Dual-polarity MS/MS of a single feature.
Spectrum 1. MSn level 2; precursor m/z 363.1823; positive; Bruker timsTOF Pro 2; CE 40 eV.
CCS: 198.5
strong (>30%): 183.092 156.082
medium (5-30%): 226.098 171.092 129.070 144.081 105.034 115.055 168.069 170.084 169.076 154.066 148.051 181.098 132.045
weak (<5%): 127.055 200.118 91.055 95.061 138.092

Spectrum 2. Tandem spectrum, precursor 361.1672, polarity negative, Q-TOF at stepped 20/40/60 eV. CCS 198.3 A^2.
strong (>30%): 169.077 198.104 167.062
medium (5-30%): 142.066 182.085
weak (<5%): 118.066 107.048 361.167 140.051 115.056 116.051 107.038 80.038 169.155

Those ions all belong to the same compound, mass 362.1750 from 363.1823 as [M+H]+; 362.1745 from 361.1672 as [M-H]-.
formula: C21H22N4O2
fragments: from the [M+H]+ precursor, 226.098 C13H12N3O+, 183.092 C12H11N2+, 171.092 C11H11N2+, 156.082 C11H10N+, 144.081 C10H10N+
name: N-(4-ethoxyphenyl)-4-phenyl-1H,4H,5H,6H,7H-imidazo[4,5-c]pyridine-5-carboxamide
smiles: CCOc1ccc(NC(=O)N2CCc3[nH]cnc3C2c2ccccc2)cc1
